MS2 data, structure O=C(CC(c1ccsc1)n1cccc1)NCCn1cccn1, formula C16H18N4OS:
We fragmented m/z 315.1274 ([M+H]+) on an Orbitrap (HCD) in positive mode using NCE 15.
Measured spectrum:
112.087	8
137.006	29
138.066	20
162.037	21
180.048	77
204.048	2
230.075	2
247.090	4
248.085	100
315.127	23
